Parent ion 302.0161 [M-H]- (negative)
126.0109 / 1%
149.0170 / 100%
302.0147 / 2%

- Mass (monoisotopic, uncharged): 303.0233
- Which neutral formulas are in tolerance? C14H10ClN3OS (+0.2 ppm), C11H13NO5S2 (-0.5 ppm), C12H3F6N3 (+0.9 ppm), C10F3N9 (+1.7 ppm), C10H8F2N3O4P (+4.4 ppm); 27 CHNOPSFCl formulas within 5 ppm
- What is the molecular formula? C14H10ClN3OS
- Substructure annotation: urea, benzene ring, thiazole, aryl chloride
- Putative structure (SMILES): O=C(Nc1nc2ccccc2s1)Nc1ccccc1Cl
- Which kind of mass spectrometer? Orbitrap ID-X
- Collision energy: NCE 20
